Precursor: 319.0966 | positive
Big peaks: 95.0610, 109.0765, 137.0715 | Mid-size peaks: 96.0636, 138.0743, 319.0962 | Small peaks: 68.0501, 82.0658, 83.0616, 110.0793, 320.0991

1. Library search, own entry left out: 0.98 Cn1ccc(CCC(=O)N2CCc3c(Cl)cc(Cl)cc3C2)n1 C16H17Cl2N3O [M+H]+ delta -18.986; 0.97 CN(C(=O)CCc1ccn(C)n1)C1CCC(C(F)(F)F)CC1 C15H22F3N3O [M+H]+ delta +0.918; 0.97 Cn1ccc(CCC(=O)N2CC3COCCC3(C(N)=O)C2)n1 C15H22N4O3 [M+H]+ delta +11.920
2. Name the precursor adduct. [M+H]+
3. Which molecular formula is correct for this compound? C15H15ClN4O2
4. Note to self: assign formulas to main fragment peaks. 109.0765 C6H9N2+; 95.0610 C5H7N2+
5. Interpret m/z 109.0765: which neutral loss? C9H7ClN2O2
6. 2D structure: COc1c(Cl)cccc1-c1noc(CCc2ccn(C)n2)n1
7. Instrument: Bruker timsTOF Pro 2
8. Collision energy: stepped 20/40/60 eV
